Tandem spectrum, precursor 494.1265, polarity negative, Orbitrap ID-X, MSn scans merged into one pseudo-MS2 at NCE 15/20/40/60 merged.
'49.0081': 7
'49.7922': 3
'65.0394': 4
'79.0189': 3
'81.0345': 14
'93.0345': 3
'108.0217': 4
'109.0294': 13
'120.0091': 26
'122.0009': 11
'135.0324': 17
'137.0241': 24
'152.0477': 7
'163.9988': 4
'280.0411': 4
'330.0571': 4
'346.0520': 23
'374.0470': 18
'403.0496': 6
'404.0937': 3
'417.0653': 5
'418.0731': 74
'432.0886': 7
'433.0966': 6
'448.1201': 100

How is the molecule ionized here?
[M+HCOO]-
Q: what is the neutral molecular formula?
C25H20FNO6
Major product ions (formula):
448.1201 C25H19FNO6-, 418.0731 C23H13FNO6-, 152.0477 C8H8O3-
Precursor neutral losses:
CH2O2 (formic acid from the adduct) to 448.1201
Top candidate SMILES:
COc1cc(C(=O)Nc2ccc3oc(-c4ccccc4F)cc(=O)c3c2)cc(OC)c1OC
